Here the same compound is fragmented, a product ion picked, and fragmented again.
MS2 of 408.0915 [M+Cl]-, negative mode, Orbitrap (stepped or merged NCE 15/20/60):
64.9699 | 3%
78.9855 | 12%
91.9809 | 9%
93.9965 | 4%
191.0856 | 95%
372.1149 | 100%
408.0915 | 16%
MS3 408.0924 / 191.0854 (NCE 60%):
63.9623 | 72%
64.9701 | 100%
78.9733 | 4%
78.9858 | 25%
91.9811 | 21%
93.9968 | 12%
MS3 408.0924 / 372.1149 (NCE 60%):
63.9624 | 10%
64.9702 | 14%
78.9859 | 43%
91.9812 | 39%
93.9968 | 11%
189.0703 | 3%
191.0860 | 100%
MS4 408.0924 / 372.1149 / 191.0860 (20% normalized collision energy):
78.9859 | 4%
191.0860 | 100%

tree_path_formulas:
C16H24Cl2N3O3S-, minus C9H9Cl2NO gives C7H15N2O2S-
C16H24Cl2N3O3S-, minus ClH gives C16H23ClN3O3S-, minus C9H8ClNO gives C7H15N2O2S-
Formula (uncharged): C16H24ClN3O3S. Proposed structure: CS(=O)(=O)NCC1CCCCN1C(=O)NCCc1ccc(Cl)cc1.
